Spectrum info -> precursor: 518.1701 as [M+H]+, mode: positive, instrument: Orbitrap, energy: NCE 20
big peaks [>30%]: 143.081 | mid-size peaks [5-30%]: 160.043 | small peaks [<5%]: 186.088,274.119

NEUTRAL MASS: 517.1631
CANDIDATE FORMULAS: C23H27N5O7S (-0.6 ppm), C15H31N7O9S2 (+0.7 ppm), C19H34ClF5NO3PS (+4.4 ppm); 213 CHNOPSFCl formulas within 5 ppm
FORMULA: C23H27N5O7S
FRAGMENTS: 160.043 C6H10NO2S+, 143.081 C6H11N2O2+
GROUPS: carboxylic acid, amide, lactam, imide, urea, thioether, benzene ring
SMILES: C1CN(C(=O)NC(C(=O)NC2C(=O)N3C2SC(C)(C)C3C(=O)O)c2ccccc2)C(=O)C(=O)N1CC
NAME: piperacillin
